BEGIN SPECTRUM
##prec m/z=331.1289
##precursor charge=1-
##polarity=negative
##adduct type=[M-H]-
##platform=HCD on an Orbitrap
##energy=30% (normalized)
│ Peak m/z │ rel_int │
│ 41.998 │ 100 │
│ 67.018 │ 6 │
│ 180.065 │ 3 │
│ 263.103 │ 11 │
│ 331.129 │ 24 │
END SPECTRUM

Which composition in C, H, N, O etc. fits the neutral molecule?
C17H20N2O5
Key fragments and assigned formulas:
263.103 C13H15N2O4-; 67.018 C4H3O-; 41.998 CNO-
What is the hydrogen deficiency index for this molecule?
9
Functional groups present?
amide, methoxy, benzene ring, furan
Assigned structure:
COc1cc(OC)cc(C(=O)NCCCNC(=O)c2ccco2)c1
